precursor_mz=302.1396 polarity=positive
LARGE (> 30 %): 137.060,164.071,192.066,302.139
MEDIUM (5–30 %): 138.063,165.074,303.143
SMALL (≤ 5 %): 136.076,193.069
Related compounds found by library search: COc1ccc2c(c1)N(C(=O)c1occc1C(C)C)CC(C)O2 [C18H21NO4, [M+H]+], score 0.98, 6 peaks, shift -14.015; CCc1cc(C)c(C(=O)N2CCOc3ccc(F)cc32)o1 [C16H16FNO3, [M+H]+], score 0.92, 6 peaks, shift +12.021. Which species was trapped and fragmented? [M+H]+. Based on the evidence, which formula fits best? C17H19NO4. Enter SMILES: CCc1oc(C(=O)N2CCOc3ccc(OC)cc32)cc1C. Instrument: Bruker timsTOF Pro 2. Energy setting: 20 eV. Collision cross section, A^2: 170.6.
